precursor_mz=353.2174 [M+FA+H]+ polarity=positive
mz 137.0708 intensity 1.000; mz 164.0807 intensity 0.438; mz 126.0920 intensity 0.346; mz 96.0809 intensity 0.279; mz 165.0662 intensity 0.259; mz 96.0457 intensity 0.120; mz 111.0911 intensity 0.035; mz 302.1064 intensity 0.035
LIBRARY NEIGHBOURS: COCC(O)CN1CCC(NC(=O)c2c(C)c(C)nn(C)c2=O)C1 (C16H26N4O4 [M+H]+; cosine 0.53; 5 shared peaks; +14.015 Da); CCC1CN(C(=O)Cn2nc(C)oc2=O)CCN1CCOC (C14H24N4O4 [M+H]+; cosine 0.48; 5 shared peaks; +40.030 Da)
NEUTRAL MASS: 306.2056
CANDIDATE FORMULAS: C16H26N4O2 (-3.0 ppm), C14H25F3N4 (+4.9 ppm), C19H30OS (+9.5 ppm); 13 CHNOPSFCl formulas within 10 ppm
FORMULA: C16H26N4O2
NAME: 2-(2,4-dimethyl-6-oxo-1,6-dihydropyrimidin-5-yl)-N-[1-(piperidin-1-yl)propan-2-yl]acetamide
SMILES: Cc1nc(C)c(CC(=O)NC(C)CN2CCCCC2)c(=O)[nH]1
INSTRUMENT: Bruker timsTOF Pro 2
COLLISION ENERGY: 40 eV
CCS: 182.7
